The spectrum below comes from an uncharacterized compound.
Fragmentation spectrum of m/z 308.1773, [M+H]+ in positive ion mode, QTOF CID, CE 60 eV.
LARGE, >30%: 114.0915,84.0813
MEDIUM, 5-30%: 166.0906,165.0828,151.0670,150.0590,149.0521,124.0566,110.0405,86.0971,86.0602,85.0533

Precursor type [M+H]+; M(neutral) = 308.1773 - 1.0073 = 307.1700 Da.
Taking C16H22FN3O2 from the 15 candidates at 10 ppm (+1.4 ppm error, RDBE 7).
Fragment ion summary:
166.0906 C9H11FN2+, loss of C7H12NO2
165.0828 C9H10FN2+, loss of C7H13NO2
151.0670 C8H8FN2+, loss of C8H15NO2
150.0590 C8H7FN2+, loss of C8H16NO2
149.0521 C8H6FN2+, loss of C8H17NO2
124.0566 C7H7FN+, loss of C9H16N2O2
114.0915 C6H12NO+, loss of C10H11FN2O
86.0971 C5H12N+, loss of C11H11FN2O2
84.0813 C5H10N+, loss of C11H13FN2O2
Fragment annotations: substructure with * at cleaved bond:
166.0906 *N1CCN(C)c2cc(F)ccc21
165.0828 *N1CCN(C)c2cc(F)ccc21
151.0670 *N1CCN(*)c2cc(F)ccc21
150.0590 *N1CCN(*)c2cc(F)ccc21
What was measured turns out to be c12ccc(F)cc1N(C)CCN2C(=O)C1CN(CC)CCO1, i.e. C16H22FN3O2.
